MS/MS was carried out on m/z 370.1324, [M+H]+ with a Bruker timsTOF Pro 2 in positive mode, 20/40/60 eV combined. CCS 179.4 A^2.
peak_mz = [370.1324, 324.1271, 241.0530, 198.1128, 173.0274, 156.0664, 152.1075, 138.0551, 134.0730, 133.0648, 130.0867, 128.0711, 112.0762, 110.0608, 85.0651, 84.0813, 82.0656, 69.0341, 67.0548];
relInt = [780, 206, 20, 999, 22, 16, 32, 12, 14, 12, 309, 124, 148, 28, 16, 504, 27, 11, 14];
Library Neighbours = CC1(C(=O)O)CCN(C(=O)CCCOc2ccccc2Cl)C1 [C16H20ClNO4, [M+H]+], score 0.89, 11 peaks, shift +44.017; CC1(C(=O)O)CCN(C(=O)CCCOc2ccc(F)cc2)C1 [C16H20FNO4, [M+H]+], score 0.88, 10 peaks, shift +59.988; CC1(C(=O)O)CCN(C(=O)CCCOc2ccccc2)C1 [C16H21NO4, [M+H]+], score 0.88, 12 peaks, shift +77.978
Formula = C17H23NO6S
Precursor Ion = C17H24NO6S+
Fragments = 324.1271 C16H22NO4S+, 198.1128 C10H16NO3+, 152.1075 C9H14NO+, 130.0867 C6H12NO2+, 128.0711 C6H10NO2+, 112.0762 C6H10NO+, 84.0813 C5H10N+
Neutral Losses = CH2O2 (formic acid (or H2O + CO)) to 324.1271
Smiles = CC1(C(=O)O)CCN(C(=O)CCCOc2ccc(S(C)(=O)=O)cc2)C1
